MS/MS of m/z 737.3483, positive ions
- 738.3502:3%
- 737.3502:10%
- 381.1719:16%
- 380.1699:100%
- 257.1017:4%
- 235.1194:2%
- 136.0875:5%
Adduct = [2M+Na]+
Formula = C18H23N5O3
Smiles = C1(c2n[nH]c(C3CC(OC)CN3C(=O)c3noc4c3CCCC4)n2)CC1
Instrument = Bruker timsTOF Pro 2
Collision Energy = stepped 20/40/60 eV
Ccs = 274.3
